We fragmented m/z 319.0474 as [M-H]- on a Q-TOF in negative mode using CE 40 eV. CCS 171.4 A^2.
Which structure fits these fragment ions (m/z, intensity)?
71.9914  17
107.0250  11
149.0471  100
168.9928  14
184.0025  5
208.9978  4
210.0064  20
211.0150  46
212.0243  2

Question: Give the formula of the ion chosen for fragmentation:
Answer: C14H9F2N4OS-
Question: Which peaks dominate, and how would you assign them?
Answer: 211.0150 C9H5F2N2S-, 210.0064 C9H4F2N2S-, 107.0250 C5H3N2O-
Question: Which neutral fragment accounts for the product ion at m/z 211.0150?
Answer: C5H4N2O
Question: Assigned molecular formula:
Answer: C14H10F2N4OS
Question: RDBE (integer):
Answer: 11
Question: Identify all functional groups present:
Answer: amide; benzene ring; pyrazole; thiazole; aryl fluoride
Question: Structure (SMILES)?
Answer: O=C(Cn1cccn1)Nc1nc(-c2ccc(F)c(F)c2)cs1
